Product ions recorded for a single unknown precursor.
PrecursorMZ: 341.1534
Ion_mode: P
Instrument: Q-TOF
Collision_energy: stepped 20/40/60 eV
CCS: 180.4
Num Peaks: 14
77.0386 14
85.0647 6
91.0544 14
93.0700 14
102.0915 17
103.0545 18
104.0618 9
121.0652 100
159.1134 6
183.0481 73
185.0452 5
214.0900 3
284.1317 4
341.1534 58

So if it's [M+H]+, the molecule itself is 341.1534 - 1.0073 = 340.1461 Da.
Taking C16H24N2O4S from the 58 candidates at 10 ppm (+1.3 ppm error, RDBE 6).
The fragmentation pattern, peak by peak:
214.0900 C10H16NO2S+, loss of C6H9NO2
183.0481 C9H11O2S+, loss of C7H14N2O2
159.1134 C7H15N2O2+, loss of C9H10O2S
104.0618 C8H8+, loss of C8H17N2O4S
103.0545 C8H7+, loss of C8H18N2O4S
102.0915 C5H12NO+, loss of C11H13NO3S
91.0544 C7H7+, loss of C9H18N2O4S; benzyl/tropylium
85.0647 C5H9O+, loss of C11H16N2O3S
77.0386 C6H5+, loss of C10H20N2O4S; phenyl
Substructures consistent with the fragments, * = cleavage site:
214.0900 *N(C)C(C)c1ccc(S(C)(=O)=O)cc1
183.0481 *C(C)c1ccc(S(C)(=O)=O)cc1
159.1134 *N(C)C(=O)NCC1CCCO1
104.0618 *c1ccc(C(*)C)cc1
All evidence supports C16H24N2O4S with the connectivity CC(c1ccc(S(C)(=O)=O)cc1)N(C)C(=O)NCC1CCCO1.
